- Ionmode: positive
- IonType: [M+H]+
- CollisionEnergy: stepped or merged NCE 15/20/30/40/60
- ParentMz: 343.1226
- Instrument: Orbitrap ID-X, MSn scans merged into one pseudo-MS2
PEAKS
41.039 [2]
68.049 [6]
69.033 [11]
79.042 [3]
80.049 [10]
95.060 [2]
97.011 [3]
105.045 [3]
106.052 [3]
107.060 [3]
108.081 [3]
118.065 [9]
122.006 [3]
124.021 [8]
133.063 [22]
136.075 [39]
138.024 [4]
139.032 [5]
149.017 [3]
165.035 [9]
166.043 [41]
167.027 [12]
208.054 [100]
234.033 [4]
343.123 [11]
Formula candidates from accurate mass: C11H17F3N4O5 (+0.6 ppm), C17H18N4O2S (+0.8 ppm), C16H22O6S (+4.7 ppm); 35 CHNOPSFCl formulas within 5 ppm
Give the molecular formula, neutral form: C17H18N4O2S
Which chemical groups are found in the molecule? amide, benzene ring, thiazole
Please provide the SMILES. O=C(CCCn1cccc1)Nc1nc2ccc(NC(C)=O)cc2s1
